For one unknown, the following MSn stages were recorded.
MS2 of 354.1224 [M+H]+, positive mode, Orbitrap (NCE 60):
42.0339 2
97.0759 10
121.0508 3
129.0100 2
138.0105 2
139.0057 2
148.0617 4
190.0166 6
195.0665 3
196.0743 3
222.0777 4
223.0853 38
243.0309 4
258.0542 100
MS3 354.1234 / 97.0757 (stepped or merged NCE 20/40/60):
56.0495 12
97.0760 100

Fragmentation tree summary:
C17H17ClN7+, minus C12H8ClN5 gives C5H9N2+
Which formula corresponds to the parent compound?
C17H16ClN7
SMILES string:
n1(-c2nc(Nc3ccc(Cl)cc3)c3ncn(C)c3n2)nc(C)cc1C
